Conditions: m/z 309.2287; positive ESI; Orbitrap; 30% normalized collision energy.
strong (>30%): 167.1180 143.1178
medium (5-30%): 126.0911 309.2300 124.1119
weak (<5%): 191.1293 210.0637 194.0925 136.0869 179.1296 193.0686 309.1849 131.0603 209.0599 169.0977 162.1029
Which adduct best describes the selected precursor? [M+H]+. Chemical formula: C16H28N4O2. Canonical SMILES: NC(=O)CC1CCN(C(=O)NC2CCN(C3CC3)CC2)CC1.
